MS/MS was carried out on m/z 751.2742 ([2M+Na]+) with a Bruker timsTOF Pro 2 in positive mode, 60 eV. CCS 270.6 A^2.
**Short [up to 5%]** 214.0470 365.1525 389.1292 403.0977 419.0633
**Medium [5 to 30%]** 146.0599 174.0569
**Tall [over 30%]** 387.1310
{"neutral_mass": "364.1423", "formula": "C21H20N2O4", "fragments": "387.1310 C21H20N2NaO4+; 174.0569 C10H8NO2+; 146.0599 C9H8NO+", "rdbe": "13", "smiles": "O=C(O)C1CN(C(=O)CN2Cc3ccccc3C2=O)CC1c1ccccc1"}
